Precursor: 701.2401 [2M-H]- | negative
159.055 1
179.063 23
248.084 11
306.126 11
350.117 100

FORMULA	C16H18FN3O5
FRAGMENTS	306.126 C15H17FN3O3-, 248.084 C12H11FN3O2-, 179.063 C9H8FN2O-
SMILES	O=C(O)CC1COCCN1C(=O)c1cc(N2CCNC2=O)ccc1F
INSTRUMENT	Bruker timsTOF Pro 2
COLLISION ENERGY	stepped 20/40/60 eV
CCS	243.8
